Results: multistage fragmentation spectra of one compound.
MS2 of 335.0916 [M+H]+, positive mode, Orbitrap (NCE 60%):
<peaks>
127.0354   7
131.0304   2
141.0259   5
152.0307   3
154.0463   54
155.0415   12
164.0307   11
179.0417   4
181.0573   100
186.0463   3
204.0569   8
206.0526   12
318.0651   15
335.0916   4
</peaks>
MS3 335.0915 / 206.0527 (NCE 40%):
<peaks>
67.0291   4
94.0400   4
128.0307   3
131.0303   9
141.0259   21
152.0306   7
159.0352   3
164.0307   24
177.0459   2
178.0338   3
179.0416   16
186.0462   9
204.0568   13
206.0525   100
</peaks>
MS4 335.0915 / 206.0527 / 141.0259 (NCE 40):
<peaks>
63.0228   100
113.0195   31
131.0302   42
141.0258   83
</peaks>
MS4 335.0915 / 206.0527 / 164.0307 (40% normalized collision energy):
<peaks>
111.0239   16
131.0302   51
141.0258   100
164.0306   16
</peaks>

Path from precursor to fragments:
C16H11F4N4+, minus C6H5F2N gives C10H6F2N3+, minus CH2N2 gives C9H4F2N+
formula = C16H10F4N4
smiles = c1(Nc2ccnc(Nc3cc(F)cc(F)c3)n2)cc(F)cc(F)c1
